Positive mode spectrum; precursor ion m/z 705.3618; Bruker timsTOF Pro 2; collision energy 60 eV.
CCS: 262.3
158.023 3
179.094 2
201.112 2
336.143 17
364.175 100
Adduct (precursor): [2M+Na]+
If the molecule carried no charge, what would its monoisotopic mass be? 341.1852
Elemental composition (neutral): C18H23N5O2
Best-matching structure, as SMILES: CCOc1nc(C)ccc1C(=O)NC1CCCN(c2cccnn2)C1
